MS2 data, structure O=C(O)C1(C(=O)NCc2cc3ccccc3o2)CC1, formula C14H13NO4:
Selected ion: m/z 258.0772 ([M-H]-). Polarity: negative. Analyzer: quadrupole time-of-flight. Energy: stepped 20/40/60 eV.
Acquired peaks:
<pre>
84.0455	4
108.0454	12
117.0345	16
129.0347	4
144.0455	9
171.0815	4
214.0883	100
258.0773	11
</pre>
